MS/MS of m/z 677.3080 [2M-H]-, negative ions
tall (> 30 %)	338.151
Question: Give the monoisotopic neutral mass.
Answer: 339.1583
Question: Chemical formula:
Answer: C19H21N3O3
Question: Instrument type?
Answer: Bruker timsTOF Pro 2
Question: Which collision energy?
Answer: 20 eV
Question: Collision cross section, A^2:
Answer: 255.2
